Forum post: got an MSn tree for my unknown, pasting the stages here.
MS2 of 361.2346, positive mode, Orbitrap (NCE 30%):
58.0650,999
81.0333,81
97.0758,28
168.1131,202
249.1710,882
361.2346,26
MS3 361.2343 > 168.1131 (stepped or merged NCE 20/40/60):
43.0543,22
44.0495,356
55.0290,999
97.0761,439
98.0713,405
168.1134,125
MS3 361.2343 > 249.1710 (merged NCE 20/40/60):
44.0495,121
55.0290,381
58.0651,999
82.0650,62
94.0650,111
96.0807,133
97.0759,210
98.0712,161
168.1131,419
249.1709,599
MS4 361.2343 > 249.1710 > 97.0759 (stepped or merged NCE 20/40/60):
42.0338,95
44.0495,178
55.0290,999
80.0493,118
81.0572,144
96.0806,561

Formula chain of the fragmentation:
C18H29N6O2+ -(C5H8N2O)-> C13H21N4O+ -(C8H12N2O)-> C5H9N2+
adduct: [M+NH4]+
formula: C18H25N5O2
smiles: CC(C)(C)OC(=O)N1CCCN(c2cc(-c3ccncc3)[nH]n2)CC1
